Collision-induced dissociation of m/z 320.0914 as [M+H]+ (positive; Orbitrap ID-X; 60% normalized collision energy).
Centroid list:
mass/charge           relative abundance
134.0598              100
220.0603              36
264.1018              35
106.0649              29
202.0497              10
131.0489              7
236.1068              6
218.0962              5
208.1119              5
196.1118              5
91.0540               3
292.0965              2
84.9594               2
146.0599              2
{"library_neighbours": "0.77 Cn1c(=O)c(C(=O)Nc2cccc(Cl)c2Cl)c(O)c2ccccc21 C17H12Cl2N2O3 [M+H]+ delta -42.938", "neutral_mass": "319.0845", "formula": "C19H13NO4", "fragments": "202.0497 C11H8NO3+", "smiles": "c1(-c2c(O)c3c(=O)n(C)c4ccccc4c3oc2=O)ccccc1"}
